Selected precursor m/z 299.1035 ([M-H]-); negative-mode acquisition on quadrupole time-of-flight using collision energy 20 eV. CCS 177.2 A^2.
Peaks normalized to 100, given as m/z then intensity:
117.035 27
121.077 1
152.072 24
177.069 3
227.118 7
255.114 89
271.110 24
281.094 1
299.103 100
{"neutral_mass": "300.1110", "precursor_ion": "C16H15N2O4-", "fragments": "271.110 C15H15N2O3-, 255.114 C15H15N2O2-, 227.118 C14H15N2O-, 177.069 C9H9N2O2-", "neutral_losses": "CO (carbon monoxide) to 271.110; CO2 (carbon dioxide) to 255.114", "formula": "C16H16N2O4", "rdbe": "10", "groups": "carboxylic acid, amide, benzene ring, piperidine", "smiles": "O=C(O)C1CCCCN1C(=O)c1coc(-c2ccccc2)n1"}
